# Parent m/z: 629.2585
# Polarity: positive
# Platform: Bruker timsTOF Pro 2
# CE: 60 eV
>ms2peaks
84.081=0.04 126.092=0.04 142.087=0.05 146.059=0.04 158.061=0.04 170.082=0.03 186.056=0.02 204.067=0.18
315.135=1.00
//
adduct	[2M+H]+
formula	C17H18N2O4
fragments	315.135 C17H19N2O4+; 158.061 C10H8NO+; 146.059 C9H8NO+; 142.087 C7H12NO2+; 126.092 C7H12NO+; 84.081 C5H10N+
name	(2R)-1-[2-(4-oxo-1,4-dihydroquinolin-1-yl)acetyl]piperidine-2-carboxylic acid
smiles	O=C(O)C1CCCCN1C(=O)Cn1ccc(=O)c2ccccc21
